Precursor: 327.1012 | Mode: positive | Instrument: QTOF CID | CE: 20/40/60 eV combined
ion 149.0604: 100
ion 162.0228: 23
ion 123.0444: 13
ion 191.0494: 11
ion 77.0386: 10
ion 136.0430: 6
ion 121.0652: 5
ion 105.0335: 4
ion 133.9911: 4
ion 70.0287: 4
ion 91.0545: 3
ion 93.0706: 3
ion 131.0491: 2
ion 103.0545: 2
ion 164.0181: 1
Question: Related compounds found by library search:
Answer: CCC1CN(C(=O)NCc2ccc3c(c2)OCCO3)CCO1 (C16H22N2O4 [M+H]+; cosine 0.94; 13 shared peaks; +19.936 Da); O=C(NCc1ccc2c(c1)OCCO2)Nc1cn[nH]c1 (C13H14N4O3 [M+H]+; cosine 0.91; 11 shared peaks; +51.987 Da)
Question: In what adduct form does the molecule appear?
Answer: [M+H]+
Question: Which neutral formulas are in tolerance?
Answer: C10H14F4N6S (+0.8 ppm), C14H18N2O5S (+0.9 ppm), C9H19ClF4N4S (-4.9 ppm), C10H19F5N2S2 (+9.0 ppm); 78 CHNOPSFCl formulas within 10 ppm
Question: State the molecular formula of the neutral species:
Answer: C14H18N2O5S
Question: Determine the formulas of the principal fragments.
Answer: 162.0228 C5H8NO3S+; 149.0604 C9H9O2+; 136.0430 C4H10NO2S+; 133.9911 C3H4NO3S+; 123.0444 C7H7O2+; 121.0652 C8H9O+; 105.0335 C7H5O+; 77.0386 C6H5+
Question: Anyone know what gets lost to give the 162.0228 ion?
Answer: C9H11NO2
Question: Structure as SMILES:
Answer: O=C(NCc1ccc2c(c1)OCCO2)N1CCS(=O)(=O)CC1
